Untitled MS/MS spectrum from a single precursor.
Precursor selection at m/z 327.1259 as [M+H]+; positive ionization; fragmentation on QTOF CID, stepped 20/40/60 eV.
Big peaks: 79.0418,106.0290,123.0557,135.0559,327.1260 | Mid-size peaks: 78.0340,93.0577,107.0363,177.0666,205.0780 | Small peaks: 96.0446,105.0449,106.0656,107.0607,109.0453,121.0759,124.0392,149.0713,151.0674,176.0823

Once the [M+H]+ adduct is accounted for, M = 327.1259 - 1.0073 = 326.1186 Da.
Of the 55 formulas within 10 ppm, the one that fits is C17H15FN4O2 (+2.2 ppm, RDBE 12).
Product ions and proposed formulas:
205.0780 C11H10FN2O+, loss of C6H6N2O
151.0674 C8H8FN2+, loss of C9H8N2O2
123.0557 C6H7N2O+, loss of C11H9FN2O
106.0290 C6H4NO+, loss of C11H12FN3O
105.0449 C6H5N2+, loss of C11H11FN2O2
78.0340 C5H4N+, loss of C12H12FN3O2
Fragment-to-structure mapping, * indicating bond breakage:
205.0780 *CCc1nc(-c2ccc(C)c(F)c2)no1
123.0557 *NC(=O)c1ccncc1
106.0290 *C(=O)c1ccncc1
78.0340 *c1ccncc1
Thus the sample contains N-{2-[3-(3-fluoro-4-methylphenyl)-1,2,4-oxadiazol-5-yl]ethyl}pyridine-4-carboxamide (C17H15FN4O2), drawn as Cc1ccc(-c2noc(CCNC(=O)c3ccncc3)n2)cc1F.
